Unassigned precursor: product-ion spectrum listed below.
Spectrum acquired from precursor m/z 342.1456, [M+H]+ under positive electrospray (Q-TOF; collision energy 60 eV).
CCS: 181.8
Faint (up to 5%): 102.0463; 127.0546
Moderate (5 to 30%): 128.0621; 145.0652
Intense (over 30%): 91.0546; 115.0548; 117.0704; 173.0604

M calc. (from [M+H]+): 342.1456 - 1.0073 = 341.1383 Da
55 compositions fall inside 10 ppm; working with C18H19N3O4 (+2.2 ppm; RDBE 11).
Consistent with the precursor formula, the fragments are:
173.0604 C11H9O2+, loss of C7H11N3O2
145.0652 C10H9O+, loss of C8H11N3O3
128.0621 C10H8+, loss of C8H12N3O4
127.0546 C10H7+, loss of C8H13N3O4
117.0704 C9H9+, loss of C9H11N3O4
115.0548 C9H7+, loss of C9H13N3O4
Result: 4-(3,7-dimethyl-1-benzofuran-2-carbonyl)-3-(5-methyl-1,3,4-oxadiazol-2-yl)morpholine | C18H19N3O4 | Cc1nnc(C2COCCN2C(=O)c2oc3c(C)cccc3c2C)o1
